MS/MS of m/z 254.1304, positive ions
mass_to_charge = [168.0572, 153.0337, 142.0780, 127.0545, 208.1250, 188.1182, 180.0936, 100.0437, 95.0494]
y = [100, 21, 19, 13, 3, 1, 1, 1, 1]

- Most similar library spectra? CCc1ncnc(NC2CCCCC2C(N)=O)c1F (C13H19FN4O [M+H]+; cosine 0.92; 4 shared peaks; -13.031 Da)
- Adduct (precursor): [M+H]+
- Write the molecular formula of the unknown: C12H16FN3O2
- Fragment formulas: 208.1250 C11H15FN3+, 168.0572 C7H7FN3O+, 142.0780 C6H9FN3+
- RDBE: 6
- Compound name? rac-(1R,2S)-2-[(6-ethyl-5-fluoropyrimidin-4-yl)amino]cyclopentane-1-carboxylic acid
- Compound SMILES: CCc1ncnc(NC2CCCC2C(=O)O)c1F
- MS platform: Bruker timsTOF Pro 2
- Energy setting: 40 eV
- Collision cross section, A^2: 157.5
